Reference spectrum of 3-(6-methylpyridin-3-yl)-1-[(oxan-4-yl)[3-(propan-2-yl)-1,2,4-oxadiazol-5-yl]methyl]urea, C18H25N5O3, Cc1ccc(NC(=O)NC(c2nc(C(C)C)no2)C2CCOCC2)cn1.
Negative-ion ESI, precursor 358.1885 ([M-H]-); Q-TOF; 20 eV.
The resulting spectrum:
**intense** 181.0622
**moderate** 107.0619 [C6H7N2-],155.0820 [C7H11N2O2-],358.1885 [C18H24N5O3-]
